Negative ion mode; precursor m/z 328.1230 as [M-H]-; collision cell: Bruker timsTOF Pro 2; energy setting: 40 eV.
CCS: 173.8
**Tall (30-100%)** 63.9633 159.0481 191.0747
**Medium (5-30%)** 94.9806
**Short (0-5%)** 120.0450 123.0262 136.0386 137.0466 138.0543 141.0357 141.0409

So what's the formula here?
C15H23NO5S
What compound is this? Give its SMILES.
COC(CS(=O)(=O)Nc1c(O)cccc1CO)C1CCCC1
